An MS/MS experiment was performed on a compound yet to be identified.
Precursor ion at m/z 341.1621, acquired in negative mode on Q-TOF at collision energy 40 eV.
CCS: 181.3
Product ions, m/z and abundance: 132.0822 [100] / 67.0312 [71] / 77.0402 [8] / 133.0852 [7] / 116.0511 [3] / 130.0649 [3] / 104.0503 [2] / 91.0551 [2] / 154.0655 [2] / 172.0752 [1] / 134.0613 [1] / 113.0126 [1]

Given [M-H]-, one obtains M = 341.1621 + 1.0073 = 342.1694 Da.
Considering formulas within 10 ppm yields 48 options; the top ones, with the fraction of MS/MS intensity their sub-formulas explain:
C18H22N4O3 +0.5 ppm, 100%
C16H24F2N4S +1.2 ppm, 100%
C11H22N10OS -1.5 ppm, 100%
C12H23N8O2P +3.6 ppm, 100%
C14H18N10O +8.4 ppm, 100%
Product-ion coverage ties C18H22N4O3 with C14H18N10O; formula assigned as C18H22N4O3 (+0.5 ppm, RDBE 10).
Working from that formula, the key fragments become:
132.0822 C9H10N-, loss of C9H11N3O3
116.0511 C8H6N-, loss of C10H15N3O3
77.0402 C6H5-, loss of C12H16N4O3
67.0312 C3H3N2-, loss of C15H18N2O3
Parts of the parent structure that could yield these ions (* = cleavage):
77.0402 *c1ccccc1
67.0312 *n1cccn1
Answer: C18H22N4O3, CC(Cn1cccn1)NC(=O)C1COCC(=O)N1Cc1ccccc1
